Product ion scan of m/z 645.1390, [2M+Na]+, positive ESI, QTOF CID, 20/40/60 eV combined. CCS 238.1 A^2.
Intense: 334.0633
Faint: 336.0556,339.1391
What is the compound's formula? C13H14FN3O3S
Proposed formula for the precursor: C26H28F2N6NaO6S2+
Exercise: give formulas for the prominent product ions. 334.0633 C13H14FN3NaO3S+
